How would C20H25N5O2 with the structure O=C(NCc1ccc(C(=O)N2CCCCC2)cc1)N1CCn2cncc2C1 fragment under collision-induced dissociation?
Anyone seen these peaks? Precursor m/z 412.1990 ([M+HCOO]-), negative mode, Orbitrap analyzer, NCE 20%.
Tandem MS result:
m/z,Rel. Int. %
44.9979,100
122.0721,23
243.1136,8
286.1560,38
366.1933,70
